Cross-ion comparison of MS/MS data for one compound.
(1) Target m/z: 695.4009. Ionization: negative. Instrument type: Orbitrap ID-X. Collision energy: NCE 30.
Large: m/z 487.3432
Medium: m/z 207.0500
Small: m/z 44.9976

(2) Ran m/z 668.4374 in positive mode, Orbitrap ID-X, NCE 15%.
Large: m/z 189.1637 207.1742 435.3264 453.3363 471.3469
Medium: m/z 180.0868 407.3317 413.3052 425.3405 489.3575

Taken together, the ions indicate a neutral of 650.4027 from 695.4009 as [M+HCOO]-, 650.4036 from 668.4374 as [M+NH4]+.
{"formula": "C36H58O10", "fragments": "from the [M+HCOO]- precursor, 487.3432 C30H47O5-, 207.0500 C7H11O7-, 44.9976 CHO2-", "class": "Terpene glycosides", "smiles": "CC1CCC2(C(=O)OC3OC(CO)C(O)C(O)C3O)CCC3(C)C(=CCC4C5(C)CCC(O)C(C)(CO)C5CCC43C)C2C1(C)O", "name": "Pedunculoside", "main_genus": "Ilex"}
